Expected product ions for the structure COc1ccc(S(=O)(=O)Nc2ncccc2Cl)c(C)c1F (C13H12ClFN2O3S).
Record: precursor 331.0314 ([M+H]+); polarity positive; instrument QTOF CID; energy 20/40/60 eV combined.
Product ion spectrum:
dominant (over 30%): 109.0451, 128.0139, 139.0558, 203.0177, 331.0314. intermediate (5 to 30%): 77.0385, 83.0291, 91.0543, 93.0448, 96.0371, 101.0027, 124.0322, 155.0508, 250.0310, 265.0541.
Ion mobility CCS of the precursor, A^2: 168.1
